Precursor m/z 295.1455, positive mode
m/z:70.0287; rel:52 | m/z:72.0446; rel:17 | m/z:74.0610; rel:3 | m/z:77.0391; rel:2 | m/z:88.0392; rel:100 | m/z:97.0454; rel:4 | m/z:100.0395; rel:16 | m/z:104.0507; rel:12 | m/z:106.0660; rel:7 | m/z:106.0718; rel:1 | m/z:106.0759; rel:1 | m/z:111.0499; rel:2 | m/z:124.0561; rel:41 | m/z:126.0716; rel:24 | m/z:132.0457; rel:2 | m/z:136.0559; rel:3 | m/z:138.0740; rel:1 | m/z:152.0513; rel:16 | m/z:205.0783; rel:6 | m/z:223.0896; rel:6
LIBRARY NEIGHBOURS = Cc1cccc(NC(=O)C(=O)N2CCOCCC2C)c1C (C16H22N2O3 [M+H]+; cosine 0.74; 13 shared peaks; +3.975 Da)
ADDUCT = [M+H]+
NEUTRAL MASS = 294.1380
FORMULA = C15H19FN2O3
PRECURSOR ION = C15H20FN2O3+
FRAGMENTS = 124.0561 C7H7FN+, 88.0392 C3H6NO2+, 70.0287 C3H4NO+
RDBE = 7
SMILES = Cc1cccc(NC(=O)C(=O)N2CCOCCC2C)c1F
INSTRUMENT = Bruker timsTOF Pro 2
COLLISION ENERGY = 40 eV
CCS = 165.4
